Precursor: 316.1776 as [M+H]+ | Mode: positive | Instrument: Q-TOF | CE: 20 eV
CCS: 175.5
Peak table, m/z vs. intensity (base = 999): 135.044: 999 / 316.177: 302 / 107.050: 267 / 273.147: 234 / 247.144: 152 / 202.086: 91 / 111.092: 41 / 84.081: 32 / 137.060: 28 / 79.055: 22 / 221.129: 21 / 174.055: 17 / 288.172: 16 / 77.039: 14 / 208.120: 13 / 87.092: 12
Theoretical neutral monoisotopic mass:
315.1695
Propose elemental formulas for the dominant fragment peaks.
247.144 C14H19N2O2+; 202.086 C12H12NO2+; 135.044 C8H7O2+; 111.092 C6H11N2+; 107.050 C7H7O+; 84.081 C5H10N+
Identify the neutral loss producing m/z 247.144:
C2H3N3
Predicted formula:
C16H21N5O2
Unsaturation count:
9
Functional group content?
amide, tertiary amine, pyrrolidine, furan
What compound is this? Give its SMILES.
CN(C)C1CN(C(=O)c2ccoc2C2CC2)CC1n1ccnn1
